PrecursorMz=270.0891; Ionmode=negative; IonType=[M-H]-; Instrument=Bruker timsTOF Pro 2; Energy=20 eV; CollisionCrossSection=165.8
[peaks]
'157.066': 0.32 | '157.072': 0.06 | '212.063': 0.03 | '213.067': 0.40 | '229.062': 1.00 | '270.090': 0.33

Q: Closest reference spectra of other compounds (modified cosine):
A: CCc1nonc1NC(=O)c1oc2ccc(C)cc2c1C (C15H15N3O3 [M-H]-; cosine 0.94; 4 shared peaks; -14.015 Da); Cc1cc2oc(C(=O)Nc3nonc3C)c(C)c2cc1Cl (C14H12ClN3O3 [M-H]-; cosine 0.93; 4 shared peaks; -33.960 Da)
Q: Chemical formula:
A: C14H13N3O3
Q: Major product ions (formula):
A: 157.066 C11H9O-
Q: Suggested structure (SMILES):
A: Cc1c(C(=O)Nc2nonc2C)oc2ccc(C)cc12
